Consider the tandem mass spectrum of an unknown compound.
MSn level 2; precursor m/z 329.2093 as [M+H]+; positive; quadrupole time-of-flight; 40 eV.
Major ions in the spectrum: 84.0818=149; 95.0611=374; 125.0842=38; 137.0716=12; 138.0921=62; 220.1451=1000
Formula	C17H24N6O
Smiles	Cn1nccc1CCC(=O)N1CCCC1Cn1cc(C2CC2)nn1
